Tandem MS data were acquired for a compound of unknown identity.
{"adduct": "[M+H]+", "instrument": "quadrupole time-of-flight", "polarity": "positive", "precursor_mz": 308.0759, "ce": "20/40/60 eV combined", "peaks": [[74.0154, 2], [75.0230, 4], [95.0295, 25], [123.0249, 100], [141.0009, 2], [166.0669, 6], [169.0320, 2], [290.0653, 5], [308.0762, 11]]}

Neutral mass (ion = [M+H]+): 308.0759 - 1.0073 = 307.0686 Da.
58 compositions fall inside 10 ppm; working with C15H14FNO3S (+2.5 ppm; RDBE 9).
Annotated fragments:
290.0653 C15H13FNO2S+, loss of water (H2O)
166.0669 C9H9FNO+, loss of C6H6O2S
123.0249 C7H4FO+, loss of C8H11NO2S
95.0295 C6H4F+, loss of C9H11NO3S
75.0230 C6H3+, loss of C9H12FNO3S
Formula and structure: C15H14FNO3S; O=C(NCCS(=O)(=O)c1ccccc1)c1ccccc1F
